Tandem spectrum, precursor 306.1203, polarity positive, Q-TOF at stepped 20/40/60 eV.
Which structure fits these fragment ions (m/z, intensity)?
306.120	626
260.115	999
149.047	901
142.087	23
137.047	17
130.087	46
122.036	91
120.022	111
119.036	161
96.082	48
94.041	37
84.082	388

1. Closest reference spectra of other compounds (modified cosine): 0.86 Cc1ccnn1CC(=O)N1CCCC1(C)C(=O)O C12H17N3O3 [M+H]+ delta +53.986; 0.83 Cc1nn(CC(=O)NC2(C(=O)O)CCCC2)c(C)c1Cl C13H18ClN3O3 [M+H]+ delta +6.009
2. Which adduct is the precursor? [M+H]+
3. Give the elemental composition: C13H15N5O4
4. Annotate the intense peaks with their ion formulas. 260.115 C12H14N5O2+, 149.047 C6H5N4O+, 119.036 C5H3N4+, 96.082 C6H10N+, 84.082 C5H10N+
5. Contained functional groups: carboxylic acid; amide; pyrrolidine; pyrazole; pyrimidine
6. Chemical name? rac-(2R,5R)-5-methyl-1-(2-{4-oxo-1H,2H,4H-pyrazolo[3,4-d]pyrimidin-1-yl}acetyl)pyrrolidine-2-carboxylic acid
7. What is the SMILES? CC1CCC(C(=O)O)N1C(=O)Cn1[nH]cc2c(=O)ncnc1-2
